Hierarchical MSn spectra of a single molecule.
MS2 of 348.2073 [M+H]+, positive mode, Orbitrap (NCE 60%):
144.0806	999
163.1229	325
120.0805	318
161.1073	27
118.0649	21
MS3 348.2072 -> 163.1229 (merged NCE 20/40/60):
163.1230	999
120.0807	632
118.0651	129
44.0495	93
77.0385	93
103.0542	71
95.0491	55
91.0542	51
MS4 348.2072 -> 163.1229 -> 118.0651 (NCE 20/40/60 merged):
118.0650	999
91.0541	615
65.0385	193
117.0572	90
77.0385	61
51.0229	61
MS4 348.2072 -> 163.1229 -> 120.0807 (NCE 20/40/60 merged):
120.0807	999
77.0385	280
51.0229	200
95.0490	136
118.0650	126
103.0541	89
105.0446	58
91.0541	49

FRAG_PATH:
C22H26N3O+ -(C12H11NO)-> C10H15N2+ -(C2H7N)-> C8H8N+
C22H26N3O+ -(C12H11NO)-> C10H15N2+ -(C2H5N)-> C8H10N+
Formula	C22H25N3O
Name	3-(1-METHYL-1H-INDOL-5-YL)-1-(4-PHENYLPIPERAZIN-1-YL)PROPAN-1-ONE
Smiles	Cn1ccc2cc(CCC(=O)N3CCN(c4ccccc4)CC3)ccc21
